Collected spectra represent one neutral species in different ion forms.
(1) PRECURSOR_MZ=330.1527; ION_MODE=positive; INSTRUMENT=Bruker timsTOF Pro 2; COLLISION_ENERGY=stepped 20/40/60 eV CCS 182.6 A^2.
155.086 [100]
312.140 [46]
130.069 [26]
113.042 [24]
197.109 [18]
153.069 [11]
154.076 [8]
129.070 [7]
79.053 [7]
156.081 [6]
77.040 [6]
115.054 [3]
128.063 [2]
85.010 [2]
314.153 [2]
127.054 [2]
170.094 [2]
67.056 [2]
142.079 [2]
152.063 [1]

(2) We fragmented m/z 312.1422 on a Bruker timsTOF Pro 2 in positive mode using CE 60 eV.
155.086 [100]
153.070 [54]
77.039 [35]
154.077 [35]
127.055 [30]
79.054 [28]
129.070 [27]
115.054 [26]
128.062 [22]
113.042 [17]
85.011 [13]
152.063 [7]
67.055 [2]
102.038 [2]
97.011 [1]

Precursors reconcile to 329.1454 from 330.1527 as [M+H]+, 329.1455 from 312.1422 as [M+H-H2O]+.
{"formula": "C19H23NO2S", "fragments": "from the [M+H]+ precursor, 312.140 C19H22NOS+; 155.086 C12H11+; 153.069 C12H9+; 130.069 C6H12NS+; 113.042 C6H9S+", "smiles": "CC(C(=O)NCC1(O)CCSCC1)c1ccc2ccccc2c1"}
